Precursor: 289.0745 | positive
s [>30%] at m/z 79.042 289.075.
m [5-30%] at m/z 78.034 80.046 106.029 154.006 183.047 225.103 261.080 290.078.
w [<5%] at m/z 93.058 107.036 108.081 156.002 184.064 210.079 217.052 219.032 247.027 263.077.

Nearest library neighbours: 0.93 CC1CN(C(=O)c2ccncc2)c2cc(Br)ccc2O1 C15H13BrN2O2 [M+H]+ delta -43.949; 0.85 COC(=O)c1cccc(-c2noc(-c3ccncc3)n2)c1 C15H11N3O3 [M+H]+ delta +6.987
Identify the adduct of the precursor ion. [M+H]+
Formula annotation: C15H13ClN2O2
So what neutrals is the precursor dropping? CO (carbon monoxide) to 261.080
Structure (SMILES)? c12c(Cl)cccc1N(C(=O)c1ccncc1)CC(C)O2
Instrument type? Bruker timsTOF Pro 2
Energy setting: stepped 20/40/60 eV
CCS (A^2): 169.3
